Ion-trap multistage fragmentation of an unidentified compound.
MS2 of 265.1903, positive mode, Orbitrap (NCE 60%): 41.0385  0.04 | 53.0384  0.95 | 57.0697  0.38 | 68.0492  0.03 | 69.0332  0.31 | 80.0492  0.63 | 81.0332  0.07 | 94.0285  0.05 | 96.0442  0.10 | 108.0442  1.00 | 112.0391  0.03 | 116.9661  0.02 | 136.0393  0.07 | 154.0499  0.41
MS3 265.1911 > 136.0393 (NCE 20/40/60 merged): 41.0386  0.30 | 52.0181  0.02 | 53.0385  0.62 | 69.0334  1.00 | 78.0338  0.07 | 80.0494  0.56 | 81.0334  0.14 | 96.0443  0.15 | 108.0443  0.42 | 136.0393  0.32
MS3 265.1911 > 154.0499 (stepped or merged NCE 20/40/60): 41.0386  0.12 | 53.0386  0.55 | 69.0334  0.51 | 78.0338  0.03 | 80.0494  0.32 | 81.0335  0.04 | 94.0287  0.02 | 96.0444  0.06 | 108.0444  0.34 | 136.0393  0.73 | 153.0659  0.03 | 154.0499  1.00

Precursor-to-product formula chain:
C15H25N2O2+ -(C8H19N)-> C7H6NO2+
How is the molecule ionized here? [M+H]+. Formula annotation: C15H24N2O2. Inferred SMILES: CC(C)(C)CC(C)(C)NC(=O)c1ncoc1C1CC1.
